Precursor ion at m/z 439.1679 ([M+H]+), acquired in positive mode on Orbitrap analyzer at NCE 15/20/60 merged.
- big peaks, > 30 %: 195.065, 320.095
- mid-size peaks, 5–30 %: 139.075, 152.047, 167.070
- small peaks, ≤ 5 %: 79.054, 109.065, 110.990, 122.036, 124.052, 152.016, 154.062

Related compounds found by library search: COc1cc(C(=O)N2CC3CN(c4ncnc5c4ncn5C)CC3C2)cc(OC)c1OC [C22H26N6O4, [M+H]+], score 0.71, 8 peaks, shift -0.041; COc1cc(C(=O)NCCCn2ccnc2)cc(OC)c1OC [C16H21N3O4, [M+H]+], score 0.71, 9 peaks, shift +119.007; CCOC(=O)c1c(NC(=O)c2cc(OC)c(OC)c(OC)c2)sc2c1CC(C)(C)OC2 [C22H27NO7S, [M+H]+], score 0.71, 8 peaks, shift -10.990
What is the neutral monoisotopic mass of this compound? 438.1613
Based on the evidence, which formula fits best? C24H26N2O4S
Peak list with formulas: 320.095 C16H18NO4S+; 195.065 C10H11O4+; 167.070 C9H11O3+; 152.047 C8H8O3+; 139.075 C8H11O2+
Can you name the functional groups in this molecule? amide, methoxy, aniline nitrogen, benzene ring, thiophene
Top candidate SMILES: COc1cc(C(=O)NCC(c2cccs2)N2CCc3ccccc32)cc(OC)c1OC
